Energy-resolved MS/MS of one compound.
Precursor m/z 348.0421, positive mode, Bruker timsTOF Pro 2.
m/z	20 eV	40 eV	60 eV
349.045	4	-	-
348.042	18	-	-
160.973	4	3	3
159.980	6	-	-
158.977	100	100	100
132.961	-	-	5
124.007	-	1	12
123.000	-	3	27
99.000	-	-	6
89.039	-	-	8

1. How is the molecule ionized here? [M+H]+
2. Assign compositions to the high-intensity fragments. 158.977 C7H5Cl2+; 124.007 C7H5Cl+; 123.000 C7H4Cl+
3. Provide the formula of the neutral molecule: C15H11Cl2N5O
4. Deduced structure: Clc1ccc(Cn2ncc3c(=O)n(CCC#N)cnc32)c(Cl)c1
